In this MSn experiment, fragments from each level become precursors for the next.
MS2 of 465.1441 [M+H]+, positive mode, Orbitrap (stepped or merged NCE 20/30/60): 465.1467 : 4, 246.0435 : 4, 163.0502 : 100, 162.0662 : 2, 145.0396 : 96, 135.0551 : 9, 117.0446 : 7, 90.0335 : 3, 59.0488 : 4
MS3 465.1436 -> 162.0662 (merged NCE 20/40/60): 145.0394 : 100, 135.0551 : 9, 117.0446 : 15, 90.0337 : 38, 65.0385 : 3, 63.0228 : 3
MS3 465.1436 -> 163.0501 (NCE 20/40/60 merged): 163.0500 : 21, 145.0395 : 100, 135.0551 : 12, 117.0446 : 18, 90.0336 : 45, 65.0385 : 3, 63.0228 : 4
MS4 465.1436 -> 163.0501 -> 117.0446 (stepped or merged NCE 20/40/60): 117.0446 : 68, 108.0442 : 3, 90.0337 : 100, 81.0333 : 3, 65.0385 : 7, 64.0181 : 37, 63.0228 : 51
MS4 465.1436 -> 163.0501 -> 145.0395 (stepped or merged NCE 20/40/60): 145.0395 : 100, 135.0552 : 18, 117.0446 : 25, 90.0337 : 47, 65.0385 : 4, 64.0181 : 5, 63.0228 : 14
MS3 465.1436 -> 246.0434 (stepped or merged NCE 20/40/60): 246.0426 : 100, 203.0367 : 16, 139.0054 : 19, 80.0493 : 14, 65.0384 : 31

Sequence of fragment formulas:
C23H22ClN6O3+ -(C15H14ClN3O2)-> C8H8N3O+
C23H22ClN6O3+ -(C15H15ClN4O)-> C8H7N2O2+ -(CH2O2)-> C7H5N2+
C23H22ClN6O3+ -(C15H15ClN4O)-> C8H7N2O2+ -(H2O)-> C8H5N2O+
C23H22ClN6O3+ -(C11H13N3O2)-> C12H9ClN3O+
Q: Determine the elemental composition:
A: C23H21ClN6O3
Q: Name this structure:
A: THPP-1
Q: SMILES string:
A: COCCOc1nc(-c2ccc(Cl)nc2)nc2c1CN(C(=O)c1ncn3ccccc13)CC2
